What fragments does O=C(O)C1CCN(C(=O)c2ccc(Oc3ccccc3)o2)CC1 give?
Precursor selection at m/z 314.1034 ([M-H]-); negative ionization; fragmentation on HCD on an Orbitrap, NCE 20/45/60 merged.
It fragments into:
[63.9949, 4] = C4O-;[65.0027, 44] = C4HO-;[93.0340, 26] = C6H5O-;[176.0709, 28] = C10H10NO2-;[194.0814, 3] = C10H12NO3-;[270.1128, 3] = C16H16NO3-;[314.1027, 100] = C17H16NO5-
